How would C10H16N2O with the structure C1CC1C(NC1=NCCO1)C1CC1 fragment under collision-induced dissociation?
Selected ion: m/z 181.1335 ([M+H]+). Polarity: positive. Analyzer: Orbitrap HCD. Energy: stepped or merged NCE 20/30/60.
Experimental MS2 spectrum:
    41.039 : 8 C3H5+
    53.038 : 4 C4H5+
    55.054 : 39 C4H7+
    65.038 : 7 C5H5+
    67.054 : 74 C5H7+
    87.055 : 8 C3H7N2O+
    91.054 : 5 C7H7+
    93.070 : 16 C7H9+
    95.049 : 4
    95.085 : 100 C7H11+
    99.055 : 13 C4H7N2O+
    181.134 : 47 C10H17N2O+
